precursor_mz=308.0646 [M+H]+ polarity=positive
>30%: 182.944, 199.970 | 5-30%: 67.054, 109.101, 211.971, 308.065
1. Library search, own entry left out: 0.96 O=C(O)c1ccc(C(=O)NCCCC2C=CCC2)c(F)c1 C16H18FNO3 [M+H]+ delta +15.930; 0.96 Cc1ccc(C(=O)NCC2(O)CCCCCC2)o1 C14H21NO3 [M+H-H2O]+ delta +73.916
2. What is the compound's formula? C15H18BrNO
3. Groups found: amide, benzene ring, aryl bromide
4. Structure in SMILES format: O=C(NCCC1=CCCCC1)c1ccccc1Br
5. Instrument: Orbitrap ID-X
6. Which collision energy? NCE 30
